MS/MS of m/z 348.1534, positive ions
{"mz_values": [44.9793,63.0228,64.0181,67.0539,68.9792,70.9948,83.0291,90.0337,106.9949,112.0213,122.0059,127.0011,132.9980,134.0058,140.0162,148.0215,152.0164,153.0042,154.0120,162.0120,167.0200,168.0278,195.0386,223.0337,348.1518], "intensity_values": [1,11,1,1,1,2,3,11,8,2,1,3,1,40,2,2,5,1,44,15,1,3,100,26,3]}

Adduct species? [M+H]+
State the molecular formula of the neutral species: C18H22FN3OS
Annotate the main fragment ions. 223.0337 C10H8FN2OS+, 195.0386 C9H8FN2S+, 154.0120 C7H5FNS+, 134.0058 C7H4NS+, 90.0337 C6H4N+
SMILES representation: CN(CC(=O)NCCC1=CCCCC1)c1nc2c(F)cccc2s1
Which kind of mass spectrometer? Orbitrap ID-X, MSn scans merged into one pseudo-MS2
Collision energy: stepped or merged NCE 20/30/40/60
